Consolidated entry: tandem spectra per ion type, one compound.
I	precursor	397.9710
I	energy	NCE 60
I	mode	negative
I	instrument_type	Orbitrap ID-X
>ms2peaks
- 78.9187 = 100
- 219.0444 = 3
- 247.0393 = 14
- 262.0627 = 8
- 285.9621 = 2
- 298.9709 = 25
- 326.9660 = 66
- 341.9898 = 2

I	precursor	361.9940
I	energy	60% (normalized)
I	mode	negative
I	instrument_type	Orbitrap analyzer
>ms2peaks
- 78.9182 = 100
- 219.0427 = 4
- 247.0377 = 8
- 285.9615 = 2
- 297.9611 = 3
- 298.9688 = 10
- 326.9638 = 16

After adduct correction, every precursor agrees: 363.0016 from 397.9710 as [M+Cl]-, 363.0013 from 361.9940 as [M-H]-.
Predicted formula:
C15H11BrFN3O2
Which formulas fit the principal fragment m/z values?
from the [M-H]- precursor, 326.9638 C14H6BrN3O2-; 247.0377 C14H5N3O2-; 78.9182 Br-
Assigned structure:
COc1cc2c(Nc3ccc(Br)cc3F)ncnc2cc1O
